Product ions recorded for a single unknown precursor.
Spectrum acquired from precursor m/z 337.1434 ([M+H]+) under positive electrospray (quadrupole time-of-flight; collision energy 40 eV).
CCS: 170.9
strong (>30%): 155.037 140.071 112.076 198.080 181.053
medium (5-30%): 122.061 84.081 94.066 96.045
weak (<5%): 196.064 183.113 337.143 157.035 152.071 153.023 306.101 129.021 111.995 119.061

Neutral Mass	336.1353
Precursor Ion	C16H22ClN4O2+
Fragments	198.080 C9H13ClN3+, 181.053 C9H10ClN2+, 155.037 C7H8ClN2+, 140.071 C7H10NO2+, 112.076 C6H10NO+
Diagnostic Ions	84.081 = tetrahydropyridinium (piperidine type)
Formula	C16H21ClN4O2
Rdbe	8
Groups	amide; lactam; aniline nitrogen; pyridine; piperazine; aryl chloride
Smiles	CN1CCC(C(=O)N2CCN(c3ccc(Cl)cn3)CC2)CC1=O
Name	4-[4-(5-chloropyridin-2-yl)piperazine-1-carbonyl]-1-methylpiperidin-2-one
